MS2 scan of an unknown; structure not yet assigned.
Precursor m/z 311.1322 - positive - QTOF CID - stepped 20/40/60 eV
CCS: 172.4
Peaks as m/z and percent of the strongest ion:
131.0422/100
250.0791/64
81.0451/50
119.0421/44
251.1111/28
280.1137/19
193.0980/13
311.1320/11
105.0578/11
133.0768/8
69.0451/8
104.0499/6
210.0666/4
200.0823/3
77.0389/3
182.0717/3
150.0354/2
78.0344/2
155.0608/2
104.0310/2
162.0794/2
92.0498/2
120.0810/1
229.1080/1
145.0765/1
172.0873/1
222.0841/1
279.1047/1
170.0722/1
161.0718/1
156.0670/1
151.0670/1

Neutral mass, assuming [M+H]+: 311.1322 - 1.0073 = 310.1249 Da.
Only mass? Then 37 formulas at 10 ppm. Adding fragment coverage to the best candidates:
C15H20FN2O2P +0.9 ppm, 98%
C11H17F3N4O3 -1.1 ppm, 87%
C14H16F2N4O2 +2.6 ppm, 98%
C12H21F2N2O3P -2.8 ppm, 87%
C9H17ClF2N8 +5.3 ppm, 82%
Result: C14H16F2N4O2 (+2.6 ppm, RDBE 8). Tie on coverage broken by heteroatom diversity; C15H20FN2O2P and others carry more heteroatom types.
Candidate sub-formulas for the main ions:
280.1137 C13H14F2N4O+, loss of CH3O
251.1111 C12H13F2N4+, loss of C2H4O2
250.0791 C12H10F2N3O+, loss of C2H7NO
193.0980 C10H13N2O2+, loss of C4H4F2N2
131.0422 C5H5F2N2+, loss of C9H12N2O2
119.0421 C4H5F2N2+, loss of C10H12N2O2
81.0451 C4H5N2+, loss of C10H12F2N2O2
The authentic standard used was 4-({[1-(difluoromethyl)-1H-imidazol-2-yl]methyl}amino)-N-methoxy-N-methylbenzamide, C14H16F2N4O2, SMILES O=C(c1ccc(NCc2nccn2C(F)F)cc1)N(C)OC.
